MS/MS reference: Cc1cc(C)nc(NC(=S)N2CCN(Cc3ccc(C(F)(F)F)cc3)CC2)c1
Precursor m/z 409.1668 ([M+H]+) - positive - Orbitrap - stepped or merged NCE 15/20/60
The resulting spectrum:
> 30 %: 165.048 [C8H9N2S+] | 5–30 %: 106.065 [C7H8N+] 124.076 159.042 [C8H6F3+] 245.126 [C12H16F3N2+] | ≤ 5 %: 79.054 [C6H7+] 85.076 [C4H9N2+]
